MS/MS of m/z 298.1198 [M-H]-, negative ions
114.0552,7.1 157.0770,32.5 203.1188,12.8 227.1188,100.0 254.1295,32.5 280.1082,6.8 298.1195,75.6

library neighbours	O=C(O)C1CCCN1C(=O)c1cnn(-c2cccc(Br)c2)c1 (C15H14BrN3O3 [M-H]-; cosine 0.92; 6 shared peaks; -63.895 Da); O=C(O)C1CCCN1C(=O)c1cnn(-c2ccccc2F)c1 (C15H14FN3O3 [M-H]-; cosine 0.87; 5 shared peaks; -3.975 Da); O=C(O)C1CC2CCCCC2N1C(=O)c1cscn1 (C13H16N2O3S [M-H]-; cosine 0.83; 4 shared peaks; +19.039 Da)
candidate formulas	C16H17N3O3 (+0.3 ppm), C13H18FN3O4 (-3.5 ppm), C11H23FNO5P (-9.1 ppm); 33 CHNOPSFCl formulas within 10 ppm
formula	C16H17N3O3
smiles	Cc1ccccc1-n1cc(C(=O)N2CCCC2C(=O)O)cn1
name	(2R)-1-[1-(2-methylphenyl)-1H-pyrazole-4-carbonyl]pyrrolidine-2-carboxylic acid
instrument	Bruker timsTOF Pro 2
collision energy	20 eV
ccs	173.2
